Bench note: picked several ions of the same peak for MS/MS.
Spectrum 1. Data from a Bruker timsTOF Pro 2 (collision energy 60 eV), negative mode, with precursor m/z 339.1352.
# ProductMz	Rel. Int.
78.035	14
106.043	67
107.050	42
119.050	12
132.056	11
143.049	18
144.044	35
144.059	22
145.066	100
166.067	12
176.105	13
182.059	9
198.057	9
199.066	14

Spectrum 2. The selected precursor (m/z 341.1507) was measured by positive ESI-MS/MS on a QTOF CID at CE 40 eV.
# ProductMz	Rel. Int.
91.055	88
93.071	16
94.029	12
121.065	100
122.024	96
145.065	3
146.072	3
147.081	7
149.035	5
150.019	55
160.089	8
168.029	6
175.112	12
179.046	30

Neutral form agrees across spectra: 340.1425 from 339.1352 as [M-H]-; 340.1434 from 341.1507 as [M+H]+.
What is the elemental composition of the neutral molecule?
C19H20N2O4
Peak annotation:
from the [M+H]+ precursor, 179.046 C8H7N2O3+, 150.019 C7H4NO3+, 122.024 C6H4NO2+, 121.065 C8H9O+, 91.055 C7H7+
Output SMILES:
COc1ccccc1CC1CCCN1C(=O)c1cccc(C(=O)O)n1
